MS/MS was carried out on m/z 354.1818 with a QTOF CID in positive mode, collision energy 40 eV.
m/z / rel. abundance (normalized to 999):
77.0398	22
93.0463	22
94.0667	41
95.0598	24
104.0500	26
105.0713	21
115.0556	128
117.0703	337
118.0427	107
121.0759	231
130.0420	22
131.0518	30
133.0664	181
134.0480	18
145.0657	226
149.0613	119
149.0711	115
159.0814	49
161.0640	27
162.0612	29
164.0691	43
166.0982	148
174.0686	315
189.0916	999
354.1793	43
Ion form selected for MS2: [M+H]+. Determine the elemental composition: C20H23N3O3. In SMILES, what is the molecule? Cn1cc(C2CC2C(=O)NC(c2ccc3c(c2)OCCO3)C2CC2)cn1.
